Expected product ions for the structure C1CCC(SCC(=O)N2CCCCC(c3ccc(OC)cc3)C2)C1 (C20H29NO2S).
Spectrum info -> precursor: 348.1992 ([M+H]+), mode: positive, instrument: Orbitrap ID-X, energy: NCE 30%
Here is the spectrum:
strong (>30%): 121.0646 172.0790 206.1539 280.1368
medium (5-30%): 81.0697 104.0162 189.1273 348.1985
